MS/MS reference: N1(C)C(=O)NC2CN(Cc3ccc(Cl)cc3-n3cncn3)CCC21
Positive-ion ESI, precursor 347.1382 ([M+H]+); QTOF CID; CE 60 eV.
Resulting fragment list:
MINOR (<5%): 101.039, 138.011 [C7H5ClN+]. INTERMEDIATE (5-30%): 102.044, 103.042 [C7H5N+], 129.051, 130.053, 165.022, 192.033 [C9H7ClN3+]. DOMINANT (>30%): 157.064.
